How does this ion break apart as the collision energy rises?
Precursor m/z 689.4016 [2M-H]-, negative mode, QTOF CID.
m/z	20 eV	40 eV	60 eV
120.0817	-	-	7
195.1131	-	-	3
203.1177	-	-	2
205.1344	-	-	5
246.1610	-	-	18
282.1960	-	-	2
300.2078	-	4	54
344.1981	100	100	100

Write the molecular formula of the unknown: C19H27N3O3
Structure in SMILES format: Cc1cccc(NC(=O)CN2CCN(C(C(=O)O)C3CC3)CC2)c1C
Name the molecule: 2-cyclopropyl-2-(4-{[(2,3-dimethylphenyl)carbamoyl]methyl}piperazin-1-yl)acetic acid
